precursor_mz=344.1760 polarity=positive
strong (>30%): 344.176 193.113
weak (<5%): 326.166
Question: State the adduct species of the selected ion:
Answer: [M+H]+
Question: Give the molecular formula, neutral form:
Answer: C19H22FN3O2
Question: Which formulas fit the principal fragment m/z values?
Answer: 193.113 C11H14FN2+
Question: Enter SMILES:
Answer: Cc1ccc(O)c(NC(=O)CN2CCN(c3ccc(F)cc3)CC2)c1
Question: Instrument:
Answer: Orbitrap ID-X
Question: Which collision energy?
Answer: NCE 20%
